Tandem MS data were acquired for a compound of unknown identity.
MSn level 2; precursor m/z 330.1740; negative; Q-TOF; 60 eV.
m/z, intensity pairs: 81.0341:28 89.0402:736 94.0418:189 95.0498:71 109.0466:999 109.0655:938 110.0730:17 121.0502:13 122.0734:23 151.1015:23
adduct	[M-H]-
formula	C17H22FN5O
smiles	CCc1nc(CN2CCN(C(=O)c3ccc(C)c(F)c3)CC2)n[nH]1
